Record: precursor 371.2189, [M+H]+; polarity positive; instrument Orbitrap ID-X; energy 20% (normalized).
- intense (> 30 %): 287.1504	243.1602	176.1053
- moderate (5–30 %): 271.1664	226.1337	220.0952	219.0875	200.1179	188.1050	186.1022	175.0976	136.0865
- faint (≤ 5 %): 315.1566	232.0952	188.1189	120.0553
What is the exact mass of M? 370.2117. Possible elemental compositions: C19H26N6O2 (-0.3 ppm), C19H34N2OS2 (+1.0 ppm), C11H28ClFN10O (-1.0 ppm), C18H36ClFO2S (+2.1 ppm), C17H36FO3PS (+2.5 ppm); 24 CHNOPSFCl formulas within 5 ppm. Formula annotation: C19H26N6O2. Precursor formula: C19H27N6O2+. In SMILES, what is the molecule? CC(C)(C)OC(=O)N1CCN(c2cccc(-n3cc(C4CC4)nn3)n2)CC1.
